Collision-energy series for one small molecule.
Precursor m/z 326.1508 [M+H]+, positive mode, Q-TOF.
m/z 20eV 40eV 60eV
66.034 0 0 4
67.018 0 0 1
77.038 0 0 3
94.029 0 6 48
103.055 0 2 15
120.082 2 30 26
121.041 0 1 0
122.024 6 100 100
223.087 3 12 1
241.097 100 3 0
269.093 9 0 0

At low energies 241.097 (C14H13N2O2+) dominates the spectrum; 122.024 (C6H4NO2+) does so at high energies.
Q: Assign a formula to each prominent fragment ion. 241.097 C14H13N2O2+, 223.087 C14H11N2O+, 122.024 C6H4NO2+, 120.082 C8H10N+, 103.055 C8H7+, 94.029 C5H4NO+. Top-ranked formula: C18H19N3O3. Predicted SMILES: Oc1ncccc1C(=O)NC(Cc1ccccc1)C(=O)NC1CC1.
